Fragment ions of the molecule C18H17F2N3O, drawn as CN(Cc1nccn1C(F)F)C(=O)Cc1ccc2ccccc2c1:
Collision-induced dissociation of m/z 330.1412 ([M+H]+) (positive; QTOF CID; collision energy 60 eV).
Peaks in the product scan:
peak_list <- data.frame(mz_array = c(141.0706, 119.0420, 115.0547, 69.0449, 131.0420, 81.0450),
  intensity_array = c(100, 84, 36, 12, 9, 8))
CCS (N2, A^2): 174.2
